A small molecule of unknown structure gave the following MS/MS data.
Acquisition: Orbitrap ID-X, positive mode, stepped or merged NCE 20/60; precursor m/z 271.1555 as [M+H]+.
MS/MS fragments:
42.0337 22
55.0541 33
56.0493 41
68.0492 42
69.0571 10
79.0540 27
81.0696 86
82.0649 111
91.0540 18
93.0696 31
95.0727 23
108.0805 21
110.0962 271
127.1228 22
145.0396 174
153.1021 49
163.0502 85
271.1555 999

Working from [M+H]+: M = 271.1555 - 1.0073 = 270.1482 Da.
We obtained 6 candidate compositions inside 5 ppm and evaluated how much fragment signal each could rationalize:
C7H20ClFN8 -0.5 ppm, 31%
C15H18N4O +0.6 ppm, 92%
C12H19FN4O2 -3.6 ppm, 76%
Preferred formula C15H18N4O -- +0.6 ppm, RDBE 9, strongest fragment support.
How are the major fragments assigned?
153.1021 C8H13N2O+, loss of C7H6N2
145.0396 C8H5N2O+, loss of C7H14N2
110.0962 C7H12N+, loss of C8H7N3O
82.0649 C5H8N+, loss of C10H11N3O
81.0696 C6H9+, loss of C9H10N4O
68.0492 C4H6N+, loss of C11H13N3O
56.0493 C3H6N+, loss of C12H13N3O
So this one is Facinicline, C15H18N4O, with SMILES O=C(NC1CN2CCC1CC2)c1n[nH]c2ccccc12.
Chemotaxonomic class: Benzopyrazoles
